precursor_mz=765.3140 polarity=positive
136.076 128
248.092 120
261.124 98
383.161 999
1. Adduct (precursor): [2M+H]+
2. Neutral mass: 382.1529
3. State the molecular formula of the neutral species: C21H22N2O5
4. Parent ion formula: C42H45N4O10+
5. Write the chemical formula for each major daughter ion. 383.161 C21H23N2O5+, 261.124 C14H17N2O3+, 248.092 C13H14NO4+, 136.076 C8H10NO+
6. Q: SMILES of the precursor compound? COc1ccccc1N1CC(C(=O)N2CCOc3cc(O)ccc3C2)CC1=O
7. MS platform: Bruker timsTOF Pro 2
8. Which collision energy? 40 eV
9. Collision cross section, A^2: 262.1
